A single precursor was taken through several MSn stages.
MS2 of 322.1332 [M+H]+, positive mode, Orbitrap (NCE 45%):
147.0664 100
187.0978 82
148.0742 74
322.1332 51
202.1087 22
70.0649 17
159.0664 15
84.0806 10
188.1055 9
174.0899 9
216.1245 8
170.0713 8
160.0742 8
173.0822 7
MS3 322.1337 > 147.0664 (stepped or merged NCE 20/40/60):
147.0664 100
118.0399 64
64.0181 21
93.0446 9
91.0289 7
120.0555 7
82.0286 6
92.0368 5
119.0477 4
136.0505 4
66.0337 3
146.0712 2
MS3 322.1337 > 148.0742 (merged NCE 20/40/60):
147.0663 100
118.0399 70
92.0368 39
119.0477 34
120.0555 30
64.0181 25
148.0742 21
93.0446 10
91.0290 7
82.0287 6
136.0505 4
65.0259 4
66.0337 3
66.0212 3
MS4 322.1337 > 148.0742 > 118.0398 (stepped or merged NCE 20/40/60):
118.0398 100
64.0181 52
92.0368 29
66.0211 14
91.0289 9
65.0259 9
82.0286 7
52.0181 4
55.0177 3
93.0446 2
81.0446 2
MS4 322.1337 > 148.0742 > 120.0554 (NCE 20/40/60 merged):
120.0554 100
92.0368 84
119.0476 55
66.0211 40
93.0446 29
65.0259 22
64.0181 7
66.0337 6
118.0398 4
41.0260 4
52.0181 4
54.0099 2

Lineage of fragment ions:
C14H20N5O2S+ -(C7H13NO2S)-> C7H7N4+
C14H20N5O2S+ -(C7H12NO2S)-> C7H8N4+ -(CH4N)-> C6H4N3+
C14H20N5O2S+ -(C7H12NO2S)-> C7H8N4+ -(CH2N)-> C6H6N3+
{"formula": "C14H19N5O2S", "smiles": "CN(C1CCN(c2ncnc3[nH]ccc23)C1)S(=O)(=O)C1CC1"}
